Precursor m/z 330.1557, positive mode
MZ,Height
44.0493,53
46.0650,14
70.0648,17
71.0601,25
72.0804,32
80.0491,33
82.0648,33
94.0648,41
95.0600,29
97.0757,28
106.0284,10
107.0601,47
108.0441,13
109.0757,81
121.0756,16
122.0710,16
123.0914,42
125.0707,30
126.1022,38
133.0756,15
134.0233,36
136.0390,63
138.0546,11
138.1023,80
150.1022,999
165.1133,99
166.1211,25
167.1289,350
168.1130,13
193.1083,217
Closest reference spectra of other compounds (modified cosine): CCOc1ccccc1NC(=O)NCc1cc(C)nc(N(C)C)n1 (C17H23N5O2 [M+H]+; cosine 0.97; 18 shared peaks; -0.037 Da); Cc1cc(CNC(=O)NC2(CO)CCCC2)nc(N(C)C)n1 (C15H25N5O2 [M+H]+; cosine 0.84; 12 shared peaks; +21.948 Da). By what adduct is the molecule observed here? [M+H]+. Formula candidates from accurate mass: C13H23ClF3N3O (+0.8 ppm), C16H19N5O3 (-1.1 ppm), C11H20ClN9O (+1.5 ppm); 21 CHNOPSFCl formulas within 5 ppm. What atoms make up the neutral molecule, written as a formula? C16H19N5O3. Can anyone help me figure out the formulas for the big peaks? 193.1083 C9H13N4O+, 167.1289 C8H15N4+, 165.1133 C8H13N4+, 150.1022 C8H12N3+, 109.0757 C6H9N2+. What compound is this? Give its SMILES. c12cc(NC(=O)NCc3cc(C)nc(N(C)C)n3)ccc1OCO2. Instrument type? Orbitrap ID-X. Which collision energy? 60% (normalized).
